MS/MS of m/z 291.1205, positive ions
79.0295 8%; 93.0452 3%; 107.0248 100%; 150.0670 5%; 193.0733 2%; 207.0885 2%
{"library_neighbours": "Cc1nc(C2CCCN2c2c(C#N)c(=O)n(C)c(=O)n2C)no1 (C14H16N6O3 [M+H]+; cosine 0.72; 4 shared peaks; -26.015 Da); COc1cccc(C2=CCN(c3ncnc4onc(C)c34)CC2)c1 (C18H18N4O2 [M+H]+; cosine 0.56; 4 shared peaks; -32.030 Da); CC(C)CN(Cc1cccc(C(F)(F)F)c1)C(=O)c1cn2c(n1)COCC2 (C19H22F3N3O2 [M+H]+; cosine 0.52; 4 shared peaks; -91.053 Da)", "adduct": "[M+H]+", "formula": "C12H14N6O3", "fragments": "150.0670 C7H8N3O+, 107.0248 C5H3N2O+, 79.0295 C4H3N2+", "smiles": "Cc1nc(CN(C)c2c(C#N)c(=O)n(C)c(=O)n2C)no1", "instrument": "Bruker timsTOF Pro 2", "collision_energy": "40 eV", "ccs": "162.7"}
